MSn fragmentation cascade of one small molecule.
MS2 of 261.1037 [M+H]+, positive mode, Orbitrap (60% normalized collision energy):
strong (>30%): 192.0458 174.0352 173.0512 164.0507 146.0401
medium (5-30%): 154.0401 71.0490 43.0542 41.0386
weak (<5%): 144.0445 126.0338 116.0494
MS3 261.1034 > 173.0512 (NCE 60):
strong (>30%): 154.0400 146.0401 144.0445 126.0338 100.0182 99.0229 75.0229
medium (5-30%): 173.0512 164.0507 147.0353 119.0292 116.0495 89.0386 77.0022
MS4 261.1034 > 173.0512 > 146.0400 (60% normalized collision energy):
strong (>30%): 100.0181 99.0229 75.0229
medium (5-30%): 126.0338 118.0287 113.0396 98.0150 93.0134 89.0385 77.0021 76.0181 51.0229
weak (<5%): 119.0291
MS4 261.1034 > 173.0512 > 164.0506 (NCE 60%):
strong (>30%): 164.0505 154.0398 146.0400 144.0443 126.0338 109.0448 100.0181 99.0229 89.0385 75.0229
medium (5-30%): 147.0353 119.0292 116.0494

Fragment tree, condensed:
C14H14FN2O2+ -(C4H8O2)-> C10H6FN2+ -(CHN)-> C9H5FN+
{"formula": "C14H13FN2O2", "smiles": "O=C(NC1CCOC1)c1cc(F)cc2cccnc12"}
